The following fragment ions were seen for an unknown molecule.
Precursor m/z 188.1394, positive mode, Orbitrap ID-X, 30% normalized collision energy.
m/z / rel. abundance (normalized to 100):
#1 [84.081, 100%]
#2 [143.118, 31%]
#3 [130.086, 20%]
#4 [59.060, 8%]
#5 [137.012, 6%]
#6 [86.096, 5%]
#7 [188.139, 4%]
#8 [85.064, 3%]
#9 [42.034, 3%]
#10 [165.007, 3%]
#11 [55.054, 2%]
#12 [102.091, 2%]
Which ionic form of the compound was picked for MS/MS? [M+H]+
Give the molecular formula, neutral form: C8H17N3O2
Putative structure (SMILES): CC(N)=NCCCCC(N)C(=O)O
